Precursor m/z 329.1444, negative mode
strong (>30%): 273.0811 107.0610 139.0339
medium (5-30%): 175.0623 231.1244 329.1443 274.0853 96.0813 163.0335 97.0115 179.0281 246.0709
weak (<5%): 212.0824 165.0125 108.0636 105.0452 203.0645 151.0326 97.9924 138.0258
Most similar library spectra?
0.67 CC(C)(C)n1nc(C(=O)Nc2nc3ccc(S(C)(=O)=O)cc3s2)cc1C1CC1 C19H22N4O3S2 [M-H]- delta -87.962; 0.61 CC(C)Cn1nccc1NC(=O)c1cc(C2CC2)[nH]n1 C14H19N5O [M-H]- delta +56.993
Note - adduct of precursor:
[M-H]-
Neutral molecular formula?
C17H22N4OS
Annotate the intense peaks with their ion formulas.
273.0811 C13H13N4OS-, 139.0339 C6H7N2S-, 107.0610 C6H7N2-
Which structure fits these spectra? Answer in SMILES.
CC(C)(C)n1nc(C2CC2)cc1C(=O)Nc1nc(C2CC2)cs1
Instrument:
Bruker timsTOF Pro 2
Energy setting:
40 eV
Collision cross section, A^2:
189.8
